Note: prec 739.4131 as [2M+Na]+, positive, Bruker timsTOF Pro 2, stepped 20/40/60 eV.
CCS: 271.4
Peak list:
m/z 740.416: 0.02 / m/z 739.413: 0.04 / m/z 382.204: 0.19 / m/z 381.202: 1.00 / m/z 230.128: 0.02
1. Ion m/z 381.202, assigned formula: C18H26N6NaO2+
2. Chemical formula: C18H26N6O2
3. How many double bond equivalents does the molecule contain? 9
4. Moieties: amide; pyrrolidine; pyrazole
5. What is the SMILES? C1CC2(c3nnc(C(C)C)o3)C1CCN2C(=O)c1cnn(C(C)C)c1N
